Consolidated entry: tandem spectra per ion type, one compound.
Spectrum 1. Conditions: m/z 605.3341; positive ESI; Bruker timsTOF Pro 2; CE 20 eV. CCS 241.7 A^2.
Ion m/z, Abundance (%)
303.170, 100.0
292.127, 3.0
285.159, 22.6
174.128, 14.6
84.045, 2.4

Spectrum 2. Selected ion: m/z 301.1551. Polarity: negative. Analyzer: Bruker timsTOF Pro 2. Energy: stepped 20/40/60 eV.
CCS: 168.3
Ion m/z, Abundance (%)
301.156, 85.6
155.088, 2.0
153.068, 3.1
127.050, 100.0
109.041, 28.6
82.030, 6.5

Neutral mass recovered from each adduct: 302.1634 from 605.3341 as [2M+H]+, 302.1624 from 301.1551 as [M-H]-.
{"formula": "C17H22N2O3", "fragments": "from the [2M+H]+ precursor, 303.170 C17H23N2O3+; 285.159 C17H21N2O2+; 174.128 C12H16N+", "smiles": "O=C1CCC(C(=O)N2CCC(c3ccccc3CO)CC2)N1"}
